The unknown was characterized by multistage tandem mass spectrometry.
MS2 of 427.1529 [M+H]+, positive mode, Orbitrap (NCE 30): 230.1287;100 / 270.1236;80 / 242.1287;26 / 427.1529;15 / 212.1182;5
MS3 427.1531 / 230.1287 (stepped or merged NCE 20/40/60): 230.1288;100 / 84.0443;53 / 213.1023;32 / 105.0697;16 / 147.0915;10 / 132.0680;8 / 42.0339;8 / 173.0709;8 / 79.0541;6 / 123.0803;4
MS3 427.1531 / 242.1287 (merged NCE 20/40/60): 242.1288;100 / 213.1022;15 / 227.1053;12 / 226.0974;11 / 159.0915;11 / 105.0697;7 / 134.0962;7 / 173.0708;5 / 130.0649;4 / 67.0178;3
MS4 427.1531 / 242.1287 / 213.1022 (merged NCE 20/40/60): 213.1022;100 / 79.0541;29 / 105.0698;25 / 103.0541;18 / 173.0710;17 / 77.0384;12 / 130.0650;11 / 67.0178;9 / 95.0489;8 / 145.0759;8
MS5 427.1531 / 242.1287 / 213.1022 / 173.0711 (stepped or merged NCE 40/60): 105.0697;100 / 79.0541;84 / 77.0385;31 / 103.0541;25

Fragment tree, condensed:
C22H24ClN4O3+, minus C9H8ClNO2 gives C13H16N3O+
C22H24ClN4O3+, minus C8H8ClNO2 gives C14H16N3O+, minus CH3N gives C13H13N2O+, minus C3H4 gives C10H9N2O+
- Give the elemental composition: C22H23ClN4O3
- Proposed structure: COc1ccc(NC(=O)Cn2c(Nc3cc(C)cc(C)c3)nc(C)cc2=O)cc1Cl
